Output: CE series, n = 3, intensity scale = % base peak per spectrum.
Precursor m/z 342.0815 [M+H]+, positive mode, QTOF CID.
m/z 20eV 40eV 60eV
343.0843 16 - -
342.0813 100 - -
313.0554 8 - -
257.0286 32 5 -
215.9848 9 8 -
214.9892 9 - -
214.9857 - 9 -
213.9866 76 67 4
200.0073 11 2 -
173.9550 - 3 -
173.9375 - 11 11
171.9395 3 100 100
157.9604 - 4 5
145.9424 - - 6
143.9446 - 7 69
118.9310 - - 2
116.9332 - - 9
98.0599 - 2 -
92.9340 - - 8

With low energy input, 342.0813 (C14H21BrN3O2+) is the prominent product ion; with high energy input, 171.9395 (C5H3BrNO+) is.
fragments	257.0286 C10H14BrN2O+; 213.9866 C8H9BrNO+; 171.9395 C5H3BrNO+; 143.9446 C4H3BrN+
formula	C14H20BrN3O2
name	8-[4-bromo-1-(propan-2-yl)-1H-pyrrole-2-carbonyl]-5-oxa-2,8-diazaspiro[3.5]nonane
smiles	CC(C)n1cc(Br)cc1C(=O)N1CCOC2(CNC2)C1
